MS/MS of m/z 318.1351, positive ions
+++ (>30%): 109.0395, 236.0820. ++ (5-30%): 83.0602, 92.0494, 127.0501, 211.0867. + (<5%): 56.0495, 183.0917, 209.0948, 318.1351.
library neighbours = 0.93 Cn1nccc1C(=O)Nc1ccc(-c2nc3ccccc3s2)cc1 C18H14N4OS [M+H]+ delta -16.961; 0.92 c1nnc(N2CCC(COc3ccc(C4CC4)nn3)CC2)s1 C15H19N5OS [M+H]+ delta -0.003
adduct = [M+H]+
neutral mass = 317.1277
candidate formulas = C18H15N5O (+0.5 ppm), C10H19N7O3S (+2.6 ppm), C9H21ClFN5O4 (+3.8 ppm), C16H20N3O2P (-4.7 ppm), C17H19NO5 (+4.7 ppm); 22 CHNOPSFCl formulas within 5 ppm
formula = C18H15N5O
smiles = c1cc(C(=O)Nc2ccc(-c3nc4ccccc4[nH]3)cc2)nn1C
instrument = Orbitrap ID-X
collision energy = NCE 60
